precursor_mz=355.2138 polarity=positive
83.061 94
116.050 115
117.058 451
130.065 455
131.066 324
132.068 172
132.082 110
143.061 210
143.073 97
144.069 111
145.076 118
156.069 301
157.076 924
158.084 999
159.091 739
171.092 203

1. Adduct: [M+H]+
2. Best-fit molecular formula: C20H26N4O2
3. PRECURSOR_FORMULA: C20H27N4O2+
4. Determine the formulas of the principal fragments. 171.092 C11H11N2+; 159.091 C10H11N2+; 158.084 C10H10N2+; 157.076 C10H9N2+; 156.069 C10H8N2+; 143.061 C9H7N2+; 130.065 C9H8N+; 117.058 C8H7N+
5. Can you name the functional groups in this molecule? aniline nitrogen, urea, benzene ring, indole, piperazine
6. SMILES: C1CN(C(=O)NCC2CCOC2C=C)CCN1c1cccc2[nH]ccc12
7. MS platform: Bruker timsTOF Pro 2
8. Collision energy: 60 eV
9. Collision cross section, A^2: 181.1
